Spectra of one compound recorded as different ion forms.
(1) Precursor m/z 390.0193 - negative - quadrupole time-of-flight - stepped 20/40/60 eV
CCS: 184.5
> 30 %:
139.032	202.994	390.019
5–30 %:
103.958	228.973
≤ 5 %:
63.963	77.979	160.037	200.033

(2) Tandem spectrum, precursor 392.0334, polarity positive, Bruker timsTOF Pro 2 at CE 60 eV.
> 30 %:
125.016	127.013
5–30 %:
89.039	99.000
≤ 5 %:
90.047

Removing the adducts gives 391.0266 from 390.0193 as [M-H]-, 391.0261 from 392.0334 as [M+H]+.
Q: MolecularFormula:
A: C16H13ClF3NO3S
Q: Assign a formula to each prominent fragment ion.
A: from the [M+H]+ precursor, 90.047 C7H6+, 89.039 C7H5+
Q: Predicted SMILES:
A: O=C(CS(=O)(=O)Cc1ccc(Cl)cc1)Nc1cccc(C(F)(F)F)c1
